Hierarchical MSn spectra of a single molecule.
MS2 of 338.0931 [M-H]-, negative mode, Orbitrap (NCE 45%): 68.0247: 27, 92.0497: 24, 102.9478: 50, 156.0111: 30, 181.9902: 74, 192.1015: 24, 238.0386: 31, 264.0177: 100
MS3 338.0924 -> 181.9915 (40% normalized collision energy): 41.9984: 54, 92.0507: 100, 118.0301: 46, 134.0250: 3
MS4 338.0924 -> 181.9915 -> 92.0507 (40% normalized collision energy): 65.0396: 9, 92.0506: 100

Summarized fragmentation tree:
C13H16N5O4S- -(C6H12N4O)-> C7H4NO3S-
Q: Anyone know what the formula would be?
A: C13H17N5O4S
Q: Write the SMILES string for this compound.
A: O=S(=O)(Nn1cnnc1)c1ccc(NC(=O)OCCCC)cc1
